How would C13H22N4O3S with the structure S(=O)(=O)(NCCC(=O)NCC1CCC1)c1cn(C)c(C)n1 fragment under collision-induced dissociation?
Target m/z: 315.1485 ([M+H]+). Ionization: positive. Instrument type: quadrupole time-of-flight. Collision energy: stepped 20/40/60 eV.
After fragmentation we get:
strong (>30%): 159.023 176.050 315.149
medium (5-30%): 95.061 97.077 177.038 188.050 229.076 230.060
weak (<5%): 140.108 219.080
CCS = 175.8
